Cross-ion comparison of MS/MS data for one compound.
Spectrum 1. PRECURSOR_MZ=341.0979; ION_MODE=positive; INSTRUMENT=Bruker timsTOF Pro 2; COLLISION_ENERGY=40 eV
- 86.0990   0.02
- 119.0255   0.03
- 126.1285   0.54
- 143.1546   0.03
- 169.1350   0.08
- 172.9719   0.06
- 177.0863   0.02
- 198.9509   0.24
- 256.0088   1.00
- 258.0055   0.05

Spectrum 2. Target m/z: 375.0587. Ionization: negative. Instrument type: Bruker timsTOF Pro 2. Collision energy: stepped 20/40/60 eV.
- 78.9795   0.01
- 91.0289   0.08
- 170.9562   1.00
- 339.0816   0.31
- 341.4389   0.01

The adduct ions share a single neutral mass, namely 340.0906 from 341.0979 as [M+H]+, 340.0893 from 375.0587 as [M+Cl]-.
{"formula": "C14H21BrN4O", "fragments": "from the [M+H]+ precursor, 256.0088 C9H11BrN3O+, 198.9509 C6H4BrN2O+, 172.9719 C5H6BrN2+, 169.1350 C9H17N2O+, 126.1285 C8H16N+", "name": "1-(3-bromopyridin-4-yl)-3-[1-(piperidin-1-yl)propan-2-yl]urea", "smiles": "CC(CN1CCCCC1)NC(=O)Nc1ccncc1Br"}
